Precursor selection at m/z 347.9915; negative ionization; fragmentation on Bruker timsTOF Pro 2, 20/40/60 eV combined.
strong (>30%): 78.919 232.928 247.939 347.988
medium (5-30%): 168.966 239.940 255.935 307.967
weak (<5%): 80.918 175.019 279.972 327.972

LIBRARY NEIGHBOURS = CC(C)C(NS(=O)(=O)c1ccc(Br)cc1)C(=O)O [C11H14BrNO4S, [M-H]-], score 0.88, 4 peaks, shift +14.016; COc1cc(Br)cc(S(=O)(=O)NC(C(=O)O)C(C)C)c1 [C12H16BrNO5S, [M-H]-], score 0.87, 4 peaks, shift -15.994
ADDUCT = [M-H]-
FORMULA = C12H16BrNO4S
RDBE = 5
SMILES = Brc1ccc(S(=O)(=O)NC(C(=O)O)C(C)C)c(C)c1
